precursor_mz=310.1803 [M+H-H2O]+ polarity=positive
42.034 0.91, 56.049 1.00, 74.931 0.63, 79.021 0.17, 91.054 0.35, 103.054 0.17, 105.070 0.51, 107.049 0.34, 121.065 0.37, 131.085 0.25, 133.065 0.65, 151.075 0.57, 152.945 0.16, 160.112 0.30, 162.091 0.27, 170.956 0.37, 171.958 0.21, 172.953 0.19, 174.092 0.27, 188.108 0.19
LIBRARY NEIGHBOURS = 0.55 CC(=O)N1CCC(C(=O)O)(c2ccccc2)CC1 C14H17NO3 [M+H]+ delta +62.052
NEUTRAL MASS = 327.1834
FORMULA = C20H25NO3
FRAGMENTS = 133.065 C9H9O+, 56.049 C3H6N+, 42.034 C2H4N+
DIAGNOSTIC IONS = 91.054 = benzyl/tropylium
CLASS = Organoheterocyclic compounds > Piperidines > Phenylpiperidines
SMILES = CC(C(O)c1ccc(O)cc1)N1CCC(O)(c2ccccc2)CC1
NAME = Traxoprodil
INSTRUMENT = Orbitrap ID-X
COLLISION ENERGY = NCE 45
